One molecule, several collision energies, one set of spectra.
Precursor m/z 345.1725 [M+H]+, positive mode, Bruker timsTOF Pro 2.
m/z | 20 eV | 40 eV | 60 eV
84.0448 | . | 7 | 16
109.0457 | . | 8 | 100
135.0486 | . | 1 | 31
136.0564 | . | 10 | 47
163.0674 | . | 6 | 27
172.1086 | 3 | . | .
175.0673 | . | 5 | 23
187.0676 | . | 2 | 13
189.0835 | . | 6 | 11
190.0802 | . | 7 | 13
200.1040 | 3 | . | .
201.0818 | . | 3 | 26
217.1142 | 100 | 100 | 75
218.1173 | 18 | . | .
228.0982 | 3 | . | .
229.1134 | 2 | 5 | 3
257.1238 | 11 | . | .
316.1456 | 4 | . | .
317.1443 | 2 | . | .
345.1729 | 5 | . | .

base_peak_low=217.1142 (C13H14FN2+); base_peak_high=109.0457 (C7H6F+)
- Which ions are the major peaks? 217.1142 C13H14FN2+, 201.0818 C12H10FN2+, 190.0802 C10H9FN3+, 187.0676 C11H8FN2+, 175.0673 C10H8FN2+, 163.0674 C9H8FN2+, 109.0457 C7H6F+, 84.0448 C4H6NO+
- Which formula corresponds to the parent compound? C18H21FN4O2
- SMILES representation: CC1(C)CN(C(=O)C2(O)CNC2)C1c1nccn1-c1cccc(F)c1
